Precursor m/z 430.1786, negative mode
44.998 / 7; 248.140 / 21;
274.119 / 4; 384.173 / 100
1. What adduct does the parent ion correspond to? [M+HCOO]-
2. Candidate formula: C21H24FN3O3
3. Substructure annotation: amide, alcohol, benzene ring, pyridine, pyrrolidine, aryl fluoride
4. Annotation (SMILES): CCc1cnccc1CNC(=O)C1CC(O)CN1C(=O)Cc1ccccc1F
5. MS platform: Orbitrap ID-X
6. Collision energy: NCE 15
